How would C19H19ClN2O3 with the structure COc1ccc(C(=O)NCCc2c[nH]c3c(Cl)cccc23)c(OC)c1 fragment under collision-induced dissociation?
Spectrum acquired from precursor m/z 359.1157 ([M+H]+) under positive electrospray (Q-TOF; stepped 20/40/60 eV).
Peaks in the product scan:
```text
165.055 / 100 (C9H9O3+)
143.073 / 11 (C10H9N+)
122.037 / 9
178.042 / 5 (C10H9ClN+)
77.039 / 3 (C6H5+)
150.031 / 3
135.044 / 2 (C8H7O2+)
107.013 / 2
```
Collision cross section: 180.9
